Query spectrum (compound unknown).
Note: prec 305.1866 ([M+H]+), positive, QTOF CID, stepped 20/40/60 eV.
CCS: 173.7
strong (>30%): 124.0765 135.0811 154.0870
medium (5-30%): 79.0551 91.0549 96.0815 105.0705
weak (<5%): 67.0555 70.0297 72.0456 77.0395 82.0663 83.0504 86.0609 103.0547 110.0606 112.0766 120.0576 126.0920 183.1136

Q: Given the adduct [M+H]+, what is the neutral mass? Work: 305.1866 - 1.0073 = 304.1793 Da.
15 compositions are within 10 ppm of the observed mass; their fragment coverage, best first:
C11H25N6O2P +5.5 ppm, 94%
C17H24N2O3 +2.1 ppm, 92%
C10H21FN8O2 +7.1 ppm, 90%
C10H24N8OS -0.2 ppm, 77%
C12H22F2N6O -9.8 ppm, 77%
Coverage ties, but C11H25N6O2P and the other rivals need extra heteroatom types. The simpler C17H24N2O3 is right (+2.1 ppm; RDBE 7).
Observed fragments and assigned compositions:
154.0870 C8H12NO2+, loss of C9H13NO
135.0811 C9H11O+, loss of C8H14N2O2
124.0765 C7H10NO+, loss of C10H15NO2
105.0705 C8H9+, loss of C9H16N2O3
91.0549 C7H7+, loss of C10H18N2O3; benzyl/tropylium
What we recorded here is 3-cyclopropyl-N-[(4-methoxy-2-methylphenyl)methyl]morpholine-4-carboxamide, with formula C17H24N2O3 and SMILES COc1ccc(CNC(=O)N2CCOCC2C2CC2)c(C)c1.
